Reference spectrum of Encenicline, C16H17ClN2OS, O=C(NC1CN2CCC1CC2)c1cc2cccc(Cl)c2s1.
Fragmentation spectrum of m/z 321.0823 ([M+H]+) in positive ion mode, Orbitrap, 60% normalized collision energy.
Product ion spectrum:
194.9665 100
110.0961 81
82.0647 56
81.0695 40
56.0492 17
68.0491 17
55.0540 16
79.0538 15
93.0695 9
108.0804 8
42.0336 8
95.0726 8
91.0538 6
321.0830 6
69.0569 6
67.0539 5
96.0804 4
80.0491 4
166.9716 4
54.0335 4
